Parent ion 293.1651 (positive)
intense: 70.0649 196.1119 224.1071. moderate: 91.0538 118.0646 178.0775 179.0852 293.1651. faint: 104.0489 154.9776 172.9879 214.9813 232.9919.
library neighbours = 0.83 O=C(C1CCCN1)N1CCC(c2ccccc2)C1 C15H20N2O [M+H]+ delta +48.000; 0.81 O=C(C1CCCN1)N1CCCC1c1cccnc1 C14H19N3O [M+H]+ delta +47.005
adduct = [M+H-H2O]+
candidate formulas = C19H22N2O2 (+0.8 ppm), C12H22N8S (-1.4 ppm), C14H25F3N2S (-2.1 ppm); 12 CHNOPSFCl formulas within 5 ppm
formula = C19H22N2O2
diagnostic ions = 91.0538 = benzyl/tropylium, 70.0649 = pyrrolinium (proline/pyrrolidine immonium)
smiles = N1CCCC1C(=O)NC(c1ccccc1)C(O)c1ccccc1
instrument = Orbitrap ID-X
collision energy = merged NCE 15/20/60
